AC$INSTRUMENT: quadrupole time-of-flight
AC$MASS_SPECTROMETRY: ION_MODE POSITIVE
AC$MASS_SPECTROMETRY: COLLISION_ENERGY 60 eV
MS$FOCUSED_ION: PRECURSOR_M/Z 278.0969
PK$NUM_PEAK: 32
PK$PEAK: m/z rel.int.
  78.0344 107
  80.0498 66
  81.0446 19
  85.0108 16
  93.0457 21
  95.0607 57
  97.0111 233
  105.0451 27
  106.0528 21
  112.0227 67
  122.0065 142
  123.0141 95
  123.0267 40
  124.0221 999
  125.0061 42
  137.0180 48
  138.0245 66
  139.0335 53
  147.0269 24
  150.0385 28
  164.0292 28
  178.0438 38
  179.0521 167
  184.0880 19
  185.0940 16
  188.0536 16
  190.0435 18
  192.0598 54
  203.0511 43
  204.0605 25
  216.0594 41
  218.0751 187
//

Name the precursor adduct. [M+H]+. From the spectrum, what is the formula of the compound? C13H15N3O2S. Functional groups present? ester, methoxy, thiophene. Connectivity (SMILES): COC(=O)C1CCc2nnc(-c3ccc(C)s3)n2C1. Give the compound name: methyl 3-(5-methylthiophen-2-yl)-5H,6H,7H,8H-[1,2,4]triazolo[4,3-a]pyridine-6-carboxylate.
